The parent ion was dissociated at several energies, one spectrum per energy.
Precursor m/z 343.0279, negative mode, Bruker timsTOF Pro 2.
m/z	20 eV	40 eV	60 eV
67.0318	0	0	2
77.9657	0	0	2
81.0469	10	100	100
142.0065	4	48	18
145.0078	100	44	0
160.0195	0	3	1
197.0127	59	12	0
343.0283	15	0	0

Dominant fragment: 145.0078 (C4H5N2O2S-) at low energy, 81.0469 (C4H5N2-) at high energy.
Q: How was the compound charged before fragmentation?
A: [M-H]-
Q: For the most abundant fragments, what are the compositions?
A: 197.0127 C8H6ClN2O2-, 145.0078 C4H5N2O2S-, 142.0065 C6H5ClNO-, 81.0469 C4H5N2-
Q: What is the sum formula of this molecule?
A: C12H13ClN4O4S
Q: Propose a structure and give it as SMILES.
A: O=C(CNS(=O)(=O)c1cn(C)cn1)Nc1ccc(Cl)cc1O
